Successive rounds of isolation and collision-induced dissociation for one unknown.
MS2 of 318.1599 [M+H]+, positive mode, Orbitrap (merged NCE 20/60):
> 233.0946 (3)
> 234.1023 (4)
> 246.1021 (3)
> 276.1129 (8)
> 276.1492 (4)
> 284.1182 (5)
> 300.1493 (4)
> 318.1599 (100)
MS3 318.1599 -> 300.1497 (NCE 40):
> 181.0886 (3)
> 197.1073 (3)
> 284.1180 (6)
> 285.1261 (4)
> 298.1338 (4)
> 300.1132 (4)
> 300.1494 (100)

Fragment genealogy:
C20H20N3O+ -(H2O)-> C20H18N3+
FORMULA: C20H19N3O
SMILES: CC1(C)CC(=O)c2c(nn(-c3ccccc3)c2-c2cccnc2)C1
